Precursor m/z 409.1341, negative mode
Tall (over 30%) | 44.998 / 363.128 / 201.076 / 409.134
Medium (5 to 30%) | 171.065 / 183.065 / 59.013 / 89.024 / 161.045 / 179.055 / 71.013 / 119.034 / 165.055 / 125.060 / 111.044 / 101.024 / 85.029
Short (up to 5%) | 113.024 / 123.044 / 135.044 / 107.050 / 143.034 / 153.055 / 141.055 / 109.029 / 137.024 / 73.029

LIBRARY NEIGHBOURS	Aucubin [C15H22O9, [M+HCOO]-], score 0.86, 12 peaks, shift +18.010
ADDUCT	[M+HCOO]-
CANDIDATE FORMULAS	C15H24O10 (-2.9 ppm), C17H18F2N4O3 (+3.3 ppm), C10H21FN10S2 (-4.7 ppm); 51 CHNOPSFCl formulas within 5 ppm
FORMULA	C15H24O10
PRECURSOR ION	C16H25O12-
FRAGMENTS	363.128 C15H23O10-; 201.076 C9H13O5-; 44.998 CHO2-
NEUTRAL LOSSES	CH2O2 (formic acid from the adduct) to 363.128
DIAGNOSTIC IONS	59.013 = acetate or sugar cross-ring ion
GROUPS	alcohol; glycoside; epoxide
SMILES	OCC1OC(OC2OCCC3C(O)C4OC4(CO)C23)C(O)C(O)C1O
NAME	Dihydrocatalpol
INSTRUMENT	Orbitrap ID-X
COLLISION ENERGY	stepped or merged NCE 15/20/60
